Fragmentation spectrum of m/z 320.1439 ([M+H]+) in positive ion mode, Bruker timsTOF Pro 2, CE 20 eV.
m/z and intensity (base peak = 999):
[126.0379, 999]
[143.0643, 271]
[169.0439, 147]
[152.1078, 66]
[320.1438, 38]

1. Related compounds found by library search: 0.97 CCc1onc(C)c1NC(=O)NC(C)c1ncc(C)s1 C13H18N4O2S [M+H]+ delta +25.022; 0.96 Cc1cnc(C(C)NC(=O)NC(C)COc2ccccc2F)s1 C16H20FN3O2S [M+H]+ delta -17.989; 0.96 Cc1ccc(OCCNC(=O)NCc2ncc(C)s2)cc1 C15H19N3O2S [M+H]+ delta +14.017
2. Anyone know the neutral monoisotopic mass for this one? 319.1354
3. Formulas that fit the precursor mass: C9H21N9S2 (+1.5 ppm), C21H18FNO (-1.9 ppm), C16H21N3O2S (+3.7 ppm), C8H17F4N7O2 (-4.3 ppm), C13H22F5NS (-8.4 ppm); 43 CHNOPSFCl formulas within 10 ppm
4. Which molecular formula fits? C16H21N3O2S
5. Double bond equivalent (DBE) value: 8
6. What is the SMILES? Cc1nc(C(C)NC(=O)NCCOc2ccccc2C)cs1
